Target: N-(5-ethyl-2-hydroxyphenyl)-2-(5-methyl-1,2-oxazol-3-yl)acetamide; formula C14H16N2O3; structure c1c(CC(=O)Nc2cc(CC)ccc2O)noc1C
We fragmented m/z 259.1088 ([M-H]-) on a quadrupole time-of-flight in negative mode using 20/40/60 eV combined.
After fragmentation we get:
peak 82.031 344, peak 122.025 194, peak 136.077 802, peak 147.032 150, peak 148.077 143, peak 162.056 429, peak 217.098 999, peak 259.109 890
Collision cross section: 161.4
